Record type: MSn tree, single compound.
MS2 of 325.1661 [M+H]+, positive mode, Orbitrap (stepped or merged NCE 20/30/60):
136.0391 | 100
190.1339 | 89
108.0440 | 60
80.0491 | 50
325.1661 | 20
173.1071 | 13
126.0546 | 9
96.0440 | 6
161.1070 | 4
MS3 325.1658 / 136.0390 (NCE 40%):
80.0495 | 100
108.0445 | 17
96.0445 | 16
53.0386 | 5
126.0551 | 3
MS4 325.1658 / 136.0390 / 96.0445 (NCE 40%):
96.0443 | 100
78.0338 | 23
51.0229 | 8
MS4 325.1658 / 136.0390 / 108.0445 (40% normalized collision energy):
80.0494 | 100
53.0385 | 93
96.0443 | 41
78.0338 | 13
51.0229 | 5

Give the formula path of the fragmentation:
C18H21N4O2+, minus C11H15N3 gives C7H6NO2+, minus C2O gives C5H6NO+
C18H21N4O2+, minus C11H15N3 gives C7H6NO2+, minus CO gives C6H6NO+
formula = C18H20N4O2
smiles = O=C(Cn1ccccc1=O)N1Cc2ncccc2N2CCCC2C1
